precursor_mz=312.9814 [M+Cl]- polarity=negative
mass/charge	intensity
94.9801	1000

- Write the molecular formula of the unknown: C6H14O8S2
- Groups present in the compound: alcohol
- Assigned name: Treosulfan
- SMILES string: CS(=O)(=O)OCC(O)C(O)COS(C)(=O)=O
- Instrument: Orbitrap ID-X
- Which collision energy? NCE 15
